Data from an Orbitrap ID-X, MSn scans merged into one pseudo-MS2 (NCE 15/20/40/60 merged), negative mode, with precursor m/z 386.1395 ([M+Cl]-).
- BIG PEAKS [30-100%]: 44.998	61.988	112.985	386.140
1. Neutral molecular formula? C19H21N5O2
2. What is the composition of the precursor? C19H21ClN5O2-
3. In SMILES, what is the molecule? n1cc(CNC(=O)NCCc2cccc(OC)c2)ccc1-n1ccnc1
